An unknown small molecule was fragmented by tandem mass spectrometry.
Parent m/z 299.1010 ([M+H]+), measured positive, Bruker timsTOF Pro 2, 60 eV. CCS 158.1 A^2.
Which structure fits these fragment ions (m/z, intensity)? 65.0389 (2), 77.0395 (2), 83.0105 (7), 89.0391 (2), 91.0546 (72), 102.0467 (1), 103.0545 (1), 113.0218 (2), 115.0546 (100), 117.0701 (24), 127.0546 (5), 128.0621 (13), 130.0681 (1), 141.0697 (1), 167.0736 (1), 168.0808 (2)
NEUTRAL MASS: 298.0929
PRECURSOR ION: C14H14F3N2O2+
FRAGMENTS: 117.0701 C9H9+, 115.0546 C9H7+, 91.0546 C7H7+, 83.0105 C2H2F3+
FORMULA: C14H13F3N2O2
RDBE: 8
GROUPS: benzene ring, trifluoromethyl
SMILES: FC(F)(F)COCc1noc(C2(c3ccccc3)CC2)n1
